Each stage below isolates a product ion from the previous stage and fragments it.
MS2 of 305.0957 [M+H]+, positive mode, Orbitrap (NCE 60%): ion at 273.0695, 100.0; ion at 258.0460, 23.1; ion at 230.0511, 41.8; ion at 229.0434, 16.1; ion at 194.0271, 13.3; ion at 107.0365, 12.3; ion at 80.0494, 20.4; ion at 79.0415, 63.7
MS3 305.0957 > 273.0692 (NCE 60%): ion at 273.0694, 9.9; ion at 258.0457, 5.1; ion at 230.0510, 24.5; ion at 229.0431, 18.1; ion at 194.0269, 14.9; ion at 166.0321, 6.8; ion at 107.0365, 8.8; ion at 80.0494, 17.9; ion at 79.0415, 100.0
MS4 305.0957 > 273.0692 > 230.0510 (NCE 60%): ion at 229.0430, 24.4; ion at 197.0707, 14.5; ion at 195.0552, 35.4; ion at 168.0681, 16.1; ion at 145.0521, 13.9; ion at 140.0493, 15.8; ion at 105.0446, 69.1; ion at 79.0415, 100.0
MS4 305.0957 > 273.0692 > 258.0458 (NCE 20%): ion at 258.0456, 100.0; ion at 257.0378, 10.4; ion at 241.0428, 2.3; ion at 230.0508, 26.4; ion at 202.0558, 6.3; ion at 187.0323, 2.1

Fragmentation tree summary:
C15H17N2O3S+ -(CH4O)-> C14H13N2O2S+ -(C2H3O)-> C12H10N2OS+
C15H17N2O3S+ -(CH4O)-> C14H13N2O2S+ -(CH3)-> C13H10N2O2S+
Top-ranked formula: C15H16N2O3S
What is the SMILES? CCc1c(C)sc(NC(=O)c2ccncc2)c1C(=O)OC
